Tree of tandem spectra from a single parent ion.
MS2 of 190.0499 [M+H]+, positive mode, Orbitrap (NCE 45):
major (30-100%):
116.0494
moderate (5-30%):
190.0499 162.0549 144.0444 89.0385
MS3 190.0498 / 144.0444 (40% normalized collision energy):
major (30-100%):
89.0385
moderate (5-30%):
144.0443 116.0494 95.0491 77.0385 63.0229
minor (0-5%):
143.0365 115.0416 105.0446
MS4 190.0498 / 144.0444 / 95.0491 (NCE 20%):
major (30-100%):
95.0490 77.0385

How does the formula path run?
C10H8NO3+, minus CH2O2 gives C9H6NO+
{"formula": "C10H7NO3", "smiles": "c1cccc(-c2nc(C(=O)O)co2)c1"}
